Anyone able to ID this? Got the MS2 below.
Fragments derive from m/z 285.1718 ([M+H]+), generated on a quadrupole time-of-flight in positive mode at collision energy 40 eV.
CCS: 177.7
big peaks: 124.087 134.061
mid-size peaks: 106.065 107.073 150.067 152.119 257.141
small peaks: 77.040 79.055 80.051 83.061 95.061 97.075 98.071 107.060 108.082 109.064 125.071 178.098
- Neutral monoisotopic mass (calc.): 284.1637
- Precursor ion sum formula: C16H21N4O+
- Annotate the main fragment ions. 257.141 C14H17N4O+, 134.061 C8H8NO+, 124.087 C6H10N3+
- What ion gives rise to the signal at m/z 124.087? C6H10N3+
- What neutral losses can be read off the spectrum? C2H4 (ethylene) to 257.141
- Proposed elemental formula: C16H20N4O
- From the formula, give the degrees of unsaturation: 9
- Functional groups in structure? amide; pyridine; pyrazole
- Give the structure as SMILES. Cc1ccc(CC(=O)Nc2cc(C3CCC3)nn2C)cn1
